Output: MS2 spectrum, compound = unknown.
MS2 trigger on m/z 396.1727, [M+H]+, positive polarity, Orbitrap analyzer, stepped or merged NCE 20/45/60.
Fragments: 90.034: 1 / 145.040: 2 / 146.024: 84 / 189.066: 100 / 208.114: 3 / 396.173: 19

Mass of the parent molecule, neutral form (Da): 395.1645
Best-matching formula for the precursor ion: C22H23FN3O3+
Annotate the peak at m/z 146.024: C8H4NO2+
Assigned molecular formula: C22H22FN3O3
Determine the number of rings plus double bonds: 13
Molecular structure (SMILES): O=C(c1ccc(F)cc1)C1CCN(CCn2c(=O)[nH]c3ccccc3c2=O)CC1
Identity: Ketanserin
